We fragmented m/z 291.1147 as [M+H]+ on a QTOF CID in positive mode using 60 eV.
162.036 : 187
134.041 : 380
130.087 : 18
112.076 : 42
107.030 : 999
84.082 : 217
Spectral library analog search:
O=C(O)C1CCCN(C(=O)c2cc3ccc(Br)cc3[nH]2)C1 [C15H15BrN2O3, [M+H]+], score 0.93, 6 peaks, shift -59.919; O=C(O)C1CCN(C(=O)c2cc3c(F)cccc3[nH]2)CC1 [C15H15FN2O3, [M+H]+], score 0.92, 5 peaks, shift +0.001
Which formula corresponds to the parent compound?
C15H15FN2O3
Q: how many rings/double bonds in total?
9
Title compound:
1-(4-fluoro-1H-indole-2-carbonyl)piperidine-3-carboxylic acid
Write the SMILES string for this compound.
c1(C(=O)N2CCCC(C(=O)O)C2)cc2c(F)cccc2[nH]1
